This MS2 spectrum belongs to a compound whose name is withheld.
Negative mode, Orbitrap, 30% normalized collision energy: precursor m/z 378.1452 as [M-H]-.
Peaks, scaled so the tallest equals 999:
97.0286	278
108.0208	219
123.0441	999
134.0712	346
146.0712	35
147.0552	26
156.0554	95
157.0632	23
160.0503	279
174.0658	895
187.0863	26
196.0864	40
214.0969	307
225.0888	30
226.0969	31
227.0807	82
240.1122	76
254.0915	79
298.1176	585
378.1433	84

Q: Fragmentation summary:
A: 298.1176 C16H16N3O3-; 227.0807 C13H11N2O2-; 214.0969 C12H12N3O-; 174.0658 C9H8N3O-; 160.0503 C8H6N3O-; 156.0554 C9H6N3-; 134.0712 C7H8N3-; 123.0441 C7H7O2-
Q: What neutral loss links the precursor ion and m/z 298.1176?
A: C5H4O
Q: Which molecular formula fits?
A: C21H21N3O4
Q: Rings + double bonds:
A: 13
Q: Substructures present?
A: amide; methoxy; nitrile; benzene ring; furan
Q: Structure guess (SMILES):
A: COc1ccccc1OCC(=O)Nc1c(C#N)c(C)c(C)n1Cc1ccco1
